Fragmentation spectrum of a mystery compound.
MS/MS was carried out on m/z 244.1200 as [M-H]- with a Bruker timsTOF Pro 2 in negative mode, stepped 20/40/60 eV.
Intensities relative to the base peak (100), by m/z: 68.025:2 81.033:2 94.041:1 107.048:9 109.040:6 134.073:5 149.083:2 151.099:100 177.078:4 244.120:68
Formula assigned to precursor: C12H14N5O-
What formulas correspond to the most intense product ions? 151.099 C7H11N4-; 134.073 C7H8N3-; 109.040 C5H5N2O-
Give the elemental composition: C12H15N5O
RDBE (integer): 8
Structure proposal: O=C(c1ccc[nH]1)N1CCCCC1c1nc[nH]n1
